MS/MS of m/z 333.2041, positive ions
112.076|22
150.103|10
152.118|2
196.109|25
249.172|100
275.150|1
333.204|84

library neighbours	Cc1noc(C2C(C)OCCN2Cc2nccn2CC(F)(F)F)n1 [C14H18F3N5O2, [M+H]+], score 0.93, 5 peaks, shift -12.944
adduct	[M+H]+
candidate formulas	C15H28F4O3 (-1.9 ppm), C16H24N6O2 (+2.3 ppm), C18H33ClOS (+8.3 ppm), C11H22F2N10 (-8.7 ppm); 28 CHNOPSFCl formulas within 10 ppm
formula	C16H24N6O2
smiles	C1CCC1c1nnc(CN2CCOC(C)C2c2nc(C)no2)n1C
instrument	Bruker timsTOF Pro 2
collision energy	20 eV
ccs	176.8
